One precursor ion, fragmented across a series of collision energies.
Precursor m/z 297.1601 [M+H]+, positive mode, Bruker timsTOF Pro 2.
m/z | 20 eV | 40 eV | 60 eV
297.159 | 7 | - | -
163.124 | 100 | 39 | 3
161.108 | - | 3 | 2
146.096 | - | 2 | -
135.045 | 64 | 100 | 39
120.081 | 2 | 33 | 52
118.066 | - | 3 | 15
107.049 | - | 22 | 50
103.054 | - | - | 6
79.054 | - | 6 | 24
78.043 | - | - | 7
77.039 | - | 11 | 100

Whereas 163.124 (C10H15N2+) is the most intense fragment under gentle conditions, 77.039 (C6H5+) prevails under harsh ones.
Formula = C18H20N2O2
Smiles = Cc1ccc(O)c(C(=O)N2CCN(c3ccccc3)CC2)c1
